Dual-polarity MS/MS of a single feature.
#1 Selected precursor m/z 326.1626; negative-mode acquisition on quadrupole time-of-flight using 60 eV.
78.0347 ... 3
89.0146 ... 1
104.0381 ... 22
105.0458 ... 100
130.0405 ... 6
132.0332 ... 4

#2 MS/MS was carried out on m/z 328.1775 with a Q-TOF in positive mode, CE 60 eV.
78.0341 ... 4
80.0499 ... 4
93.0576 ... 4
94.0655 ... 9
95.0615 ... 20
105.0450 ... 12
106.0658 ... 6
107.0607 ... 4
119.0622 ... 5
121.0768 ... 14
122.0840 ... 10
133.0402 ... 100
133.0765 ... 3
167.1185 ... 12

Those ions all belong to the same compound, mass 327.1699 from 326.1626 as [M-H]-, 327.1702 from 328.1775 as [M+H]+.
Formula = C17H21N5O2
Fragments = from the [M+H]+ precursor, 167.1185 C9H15N2O+; 133.0402 C7H5N2O+; 121.0768 C7H9N2+; 105.0450 C6H5N2+; 95.0615 C5H7N2+
Smiles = Cc1[nH]c(C#N)cc1C(=O)NCC1CCCOC1c1ccnn1C
